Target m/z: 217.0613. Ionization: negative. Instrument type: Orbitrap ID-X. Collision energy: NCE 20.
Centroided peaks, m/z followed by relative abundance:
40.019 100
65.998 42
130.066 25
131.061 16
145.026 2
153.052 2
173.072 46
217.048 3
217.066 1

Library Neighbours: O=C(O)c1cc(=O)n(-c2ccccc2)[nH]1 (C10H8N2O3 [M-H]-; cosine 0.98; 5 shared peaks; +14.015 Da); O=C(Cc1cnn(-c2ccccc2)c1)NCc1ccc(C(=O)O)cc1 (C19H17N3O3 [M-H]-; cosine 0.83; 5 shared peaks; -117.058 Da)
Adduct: [M-H]-
Formula: C11H10N2O3
Groups: carboxylic acid; benzene ring; pyrazole
Smiles: c1c(C(=O)O)[nH]n(-c2ccc(C)cc2)c1=O
